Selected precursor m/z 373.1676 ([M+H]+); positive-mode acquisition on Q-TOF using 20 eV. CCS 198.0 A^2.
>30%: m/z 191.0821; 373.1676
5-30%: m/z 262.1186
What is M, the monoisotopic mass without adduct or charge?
372.1598
Formula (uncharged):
C19H21FN4O3
Putative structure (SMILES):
CN(CC(=O)Nc1cccc(F)c1)C(=O)c1ccc(N2CCOCC2)nc1
